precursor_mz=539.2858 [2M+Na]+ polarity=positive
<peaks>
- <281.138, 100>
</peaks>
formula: C14H18N4O
fragments: 281.138 C14H18N4NaO+
instrument: Bruker timsTOF Pro 2
collision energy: 20 eV
ccs: 241.8
